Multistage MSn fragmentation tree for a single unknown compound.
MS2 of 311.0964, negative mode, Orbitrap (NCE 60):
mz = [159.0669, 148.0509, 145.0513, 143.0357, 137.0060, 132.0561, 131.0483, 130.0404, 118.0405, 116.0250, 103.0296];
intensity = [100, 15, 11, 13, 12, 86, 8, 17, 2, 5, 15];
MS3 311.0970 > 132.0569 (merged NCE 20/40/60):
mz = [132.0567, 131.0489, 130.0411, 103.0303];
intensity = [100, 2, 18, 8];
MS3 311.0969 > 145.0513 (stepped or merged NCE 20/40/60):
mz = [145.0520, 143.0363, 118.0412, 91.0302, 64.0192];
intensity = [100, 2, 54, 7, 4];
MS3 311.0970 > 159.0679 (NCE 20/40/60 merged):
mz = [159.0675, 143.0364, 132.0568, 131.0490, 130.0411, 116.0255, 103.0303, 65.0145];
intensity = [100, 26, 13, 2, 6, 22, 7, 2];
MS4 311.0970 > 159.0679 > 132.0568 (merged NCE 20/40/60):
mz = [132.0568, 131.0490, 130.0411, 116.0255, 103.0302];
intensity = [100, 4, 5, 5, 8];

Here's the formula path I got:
C16H15N4OS- -(C9H9NOS)-> C7H6N3-
C16H15N4OS- -(C9H10OS)-> C7H5N4-
C16H15N4OS- -(C8H8OS)-> C8H7N4- -(CHN)-> C7H6N3-
{"adduct": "[M-H]-", "formula": "C16H16N4OS", "smiles": "CSc1ccc(C(O)CNc2ncnc3ncccc23)cc1"}
